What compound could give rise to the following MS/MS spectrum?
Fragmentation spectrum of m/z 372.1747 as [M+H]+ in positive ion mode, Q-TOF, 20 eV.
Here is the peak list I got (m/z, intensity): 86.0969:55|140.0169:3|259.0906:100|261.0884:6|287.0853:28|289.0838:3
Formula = C20H25N3O2S
Groups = amide, benzene ring, piperidine, thiazole
Smiles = Cc1nc(C(=O)NC(Cc2ccccc2)C(=O)N2CCCCC2)c(C)s1
Name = 2,5-dimethyl-N-[1-oxo-3-phenyl-1-(piperidin-1-yl)propan-2-yl]-1,3-thiazole-4-carboxamide
